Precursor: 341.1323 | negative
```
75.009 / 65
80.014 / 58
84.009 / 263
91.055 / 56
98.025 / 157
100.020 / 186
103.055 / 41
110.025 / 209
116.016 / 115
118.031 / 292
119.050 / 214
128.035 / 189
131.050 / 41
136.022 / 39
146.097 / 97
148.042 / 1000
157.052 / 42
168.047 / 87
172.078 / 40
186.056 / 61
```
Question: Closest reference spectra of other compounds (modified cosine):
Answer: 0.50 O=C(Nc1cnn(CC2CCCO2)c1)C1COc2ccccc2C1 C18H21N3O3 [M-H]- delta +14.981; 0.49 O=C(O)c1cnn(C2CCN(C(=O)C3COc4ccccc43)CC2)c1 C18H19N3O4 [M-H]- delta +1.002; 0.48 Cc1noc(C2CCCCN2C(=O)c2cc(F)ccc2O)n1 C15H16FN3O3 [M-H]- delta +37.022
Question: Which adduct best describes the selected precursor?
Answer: [M-H]-
Question: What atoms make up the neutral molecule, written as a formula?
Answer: C16H20F2N2O4
Question: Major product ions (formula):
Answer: 148.042 C5H7FNO3-; 119.050 C8H7O-; 118.031 C4H5FNO2-; 110.025 C5H4NO2-; 84.009 C3H2NO2-
Question: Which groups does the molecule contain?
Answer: amide, lactam, alcohol, benzene ring, morpholine
Question: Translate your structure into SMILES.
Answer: CCN1C(=O)COC(C(=O)NCC(F)(F)CO)C1c1ccccc1
Question: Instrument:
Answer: Bruker timsTOF Pro 2
Question: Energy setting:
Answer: 40 eV
Question: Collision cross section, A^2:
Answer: 175.4
